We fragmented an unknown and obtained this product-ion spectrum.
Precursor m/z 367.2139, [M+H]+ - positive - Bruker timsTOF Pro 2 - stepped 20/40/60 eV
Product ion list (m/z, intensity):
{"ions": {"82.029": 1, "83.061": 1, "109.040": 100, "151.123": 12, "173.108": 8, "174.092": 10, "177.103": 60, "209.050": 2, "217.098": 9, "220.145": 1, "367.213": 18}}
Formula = C21H26N4O2
Smiles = Cc1c(C(=O)NCCN2CCc3ccccc3C2=O)cnn1C1CCCC1
